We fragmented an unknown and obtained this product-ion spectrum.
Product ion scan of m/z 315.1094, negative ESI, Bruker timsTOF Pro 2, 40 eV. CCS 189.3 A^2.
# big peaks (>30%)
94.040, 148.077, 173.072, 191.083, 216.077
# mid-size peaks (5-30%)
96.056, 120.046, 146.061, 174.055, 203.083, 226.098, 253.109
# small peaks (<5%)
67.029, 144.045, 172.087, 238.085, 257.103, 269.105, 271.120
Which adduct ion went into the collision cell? [M-H]-. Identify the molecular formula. C15H16N4O4. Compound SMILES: c1(C(=O)Nc2ccn(CC(=O)O)n2)cc2c([nH]c1=O)CCCC2. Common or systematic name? 2-[3-(2-oxo-1,2,5,6,7,8-hexahydroquinoline-3-amido)-1H-pyrazol-1-yl]acetic acid.
